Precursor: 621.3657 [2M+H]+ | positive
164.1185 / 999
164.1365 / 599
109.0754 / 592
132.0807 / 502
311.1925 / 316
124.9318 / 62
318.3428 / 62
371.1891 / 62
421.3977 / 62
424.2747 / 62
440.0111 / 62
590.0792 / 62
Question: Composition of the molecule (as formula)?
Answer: C18H22N4O
Question: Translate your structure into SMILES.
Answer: CC(C(=O)N1CCc2ccccc21)N1CCc2c(ncn2C)C1
Question: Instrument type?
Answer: Bruker timsTOF Pro 2
Question: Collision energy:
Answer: 60 eV
Question: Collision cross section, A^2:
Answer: 234.0
